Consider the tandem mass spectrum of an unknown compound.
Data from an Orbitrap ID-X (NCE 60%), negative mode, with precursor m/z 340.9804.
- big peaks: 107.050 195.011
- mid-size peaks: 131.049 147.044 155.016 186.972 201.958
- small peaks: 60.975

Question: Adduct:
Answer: [M-H]-
Question: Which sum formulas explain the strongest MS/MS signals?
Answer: 195.011 C9H7O3S-; 186.972 C8H5Cl2O-; 155.016 C7H7O2S-; 60.975 CHOS-
Question: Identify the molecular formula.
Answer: C15H12Cl2O3S
Question: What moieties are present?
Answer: ketone, benzene ring, aryl chloride
Question: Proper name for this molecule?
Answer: 1-(3,4-dichlorophenyl)-2-[(4-methylphenyl)sulfonyl]ethanone
Question: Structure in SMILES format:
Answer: Cc1ccc(S(=O)(=O)CC(=O)c2ccc(Cl)c(Cl)c2)cc1
